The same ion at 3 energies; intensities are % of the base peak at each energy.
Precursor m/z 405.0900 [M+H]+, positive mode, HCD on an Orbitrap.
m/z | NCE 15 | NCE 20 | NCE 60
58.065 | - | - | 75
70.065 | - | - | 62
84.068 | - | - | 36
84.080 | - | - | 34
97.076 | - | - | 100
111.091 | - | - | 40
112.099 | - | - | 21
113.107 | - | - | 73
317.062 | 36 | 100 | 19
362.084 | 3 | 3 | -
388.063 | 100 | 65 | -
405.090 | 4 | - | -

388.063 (C14H18N3O6S2+) dominates at low energy and 97.076 (C5H9N2+) at high energy.
Main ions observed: 388.063 C14H18N3O6S2+, 317.062 C12H17N2O4S2+, 113.107 C6H13N2+, 112.099 C6H12N2+, 111.091 C6H11N2+, 97.076 C5H9N2+, 84.080 C5H10N+, 84.068 C4H8N2+. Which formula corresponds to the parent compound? C14H20N4O6S2. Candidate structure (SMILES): COC(=O)c1csc(S(=O)(=O)N2CCN(C(C)C(=O)NC(N)=O)CC2)c1.
